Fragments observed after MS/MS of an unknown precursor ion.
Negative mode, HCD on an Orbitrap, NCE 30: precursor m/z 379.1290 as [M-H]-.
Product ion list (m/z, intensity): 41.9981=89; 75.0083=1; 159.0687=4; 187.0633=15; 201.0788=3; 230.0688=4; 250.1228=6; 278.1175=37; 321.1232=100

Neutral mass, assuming [M-H]-: 379.1290 + 1.0073 = 380.1363 Da.
Tolerance 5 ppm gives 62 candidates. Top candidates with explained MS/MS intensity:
C15H21N6O4P +0.2 ppm, 100%
C16H21ClN6O3 -0.2 ppm, 100%
C21H20N2O5 -2.5 ppm, 100%
Tie-break: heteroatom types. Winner C21H20N2O5 (-2.5 ppm, RDBE 13); runner-up C15H21N6O4P needs more element kinds.
My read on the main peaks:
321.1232 C19H17N2O3-, loss of C2H2O2
278.1175 C18H16NO2-, loss of C3H3NO3
250.1228 C17H16NO-, loss of C4H3NO4
230.0688 C12H10N2O3-, loss of C9H9O2
201.0788 C12H11NO2-, loss of C9H8NO3
187.0633 C11H9NO2-, loss of C10H10NO3
41.9981 CNO-, loss of C20H19NO4; cyanate
Possible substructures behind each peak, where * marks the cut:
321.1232 *Oc1cccc2c1c(C(=O)C(N)=O)c(CC)n2Cc1ccccc1
278.1175 *Oc1cccc2c1c(C(*)=O)c(CC)n2Cc1ccccc1
250.1228 *Oc1cccc2c1c(*)c(CC)n2Cc1ccccc1
230.0688 *Oc1cccc2c1c(C(=O)C(N)=O)c(CC)n2*
Everything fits Varespladib, C21H20N2O5, SMILES CCc1c(C(=O)C(N)=O)c2c(OCC(=O)O)cccc2n1Cc1ccccc1.
What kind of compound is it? Benzenoids > Benzene and substituted derivatives > Phenoxyacetic acid derivatives
